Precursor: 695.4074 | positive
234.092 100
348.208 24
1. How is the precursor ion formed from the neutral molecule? [2M+H]+
2. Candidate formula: C22H25N3O
3. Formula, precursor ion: C44H51N6O2+
4. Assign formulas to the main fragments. 348.208 C22H26N3O+, 234.092 C16H12NO+
5. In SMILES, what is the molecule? CC1(C)CN(C(=O)c2cn(Cc3ccccc3)c3ccccc23)CCN1
6. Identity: 1-benzyl-3-(3,3-dimethylpiperazine-1-carbonyl)-1H-indole
7. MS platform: Bruker timsTOF Pro 2
8. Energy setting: 40 eV
9. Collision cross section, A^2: 271.6
